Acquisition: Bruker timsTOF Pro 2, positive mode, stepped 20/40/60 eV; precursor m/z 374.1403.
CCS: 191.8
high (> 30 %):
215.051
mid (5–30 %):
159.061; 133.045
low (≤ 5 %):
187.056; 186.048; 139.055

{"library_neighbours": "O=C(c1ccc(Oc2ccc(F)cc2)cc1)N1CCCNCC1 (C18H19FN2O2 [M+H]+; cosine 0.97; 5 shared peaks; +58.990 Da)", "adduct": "[M+H]+", "neutral_mass": "373.1326", "formula": "C20H20FNO5", "fragments": "215.051 C13H8FO2+; 159.061 C11H8F+", "rdbe": "11", "smiles": "O=C(O)CN(C(=O)c1ccc(Oc2cccc(F)c2)cc1)C1CCOCC1"}
